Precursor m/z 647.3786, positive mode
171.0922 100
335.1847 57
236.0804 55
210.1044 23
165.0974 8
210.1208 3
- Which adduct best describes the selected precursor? [2M+Na]+
- What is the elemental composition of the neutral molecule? C18H24N4O
- Label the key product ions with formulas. 335.1847 C18H24N4NaO+; 236.0804 C12H11N3NaO+; 171.0922 C11H11N2+
- What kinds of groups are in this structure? urea, benzene ring, imidazole
- Structural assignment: n1(C)ccnc1C(NC(=O)NC1CCCCC1)c1ccccc1
- Instrument: Bruker timsTOF Pro 2
- Collision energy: 60 eV
- CCS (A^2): 261.3
